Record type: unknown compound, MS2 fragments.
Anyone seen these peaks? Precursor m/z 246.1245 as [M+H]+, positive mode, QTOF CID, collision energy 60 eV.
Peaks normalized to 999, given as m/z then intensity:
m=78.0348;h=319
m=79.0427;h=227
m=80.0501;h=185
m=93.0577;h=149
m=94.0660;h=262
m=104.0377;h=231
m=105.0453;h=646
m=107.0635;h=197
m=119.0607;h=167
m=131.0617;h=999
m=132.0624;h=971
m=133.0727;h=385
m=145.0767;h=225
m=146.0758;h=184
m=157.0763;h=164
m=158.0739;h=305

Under [M+H]+, neutral M equals 246.1245 - 1.0073 = 245.1172 Da.
10 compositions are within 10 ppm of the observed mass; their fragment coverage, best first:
C13H15N3O2 +3.3 ppm, 69%
C11H20NO3P -3.5 ppm, 47%
C10H16FN3O3 -1.4 ppm, 44%
Selected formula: C13H15N3O2 (error +3.3 ppm, RDBE 8).
Going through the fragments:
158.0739 C9H8N3+, loss of C4H8O2
131.0617 C8H7N2+, loss of C5H9NO2
105.0453 C6H5N2+, loss of C7H11NO2
94.0660 C6H8N+, loss of C7H8N2O2
78.0348 C5H4N+, loss of C8H12N2O2
Putative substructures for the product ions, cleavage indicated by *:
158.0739 *C(C)CN(*)c1cnccc1C#N
105.0453 *c1cnccc1C#N
94.0660 *C1CC(C)CN(*)C1
78.0348 *c1ccncc1*
The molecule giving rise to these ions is CC1CC(C(=O)O)CN(c2cnccc2C#N)C1 (C13H15N3O2).
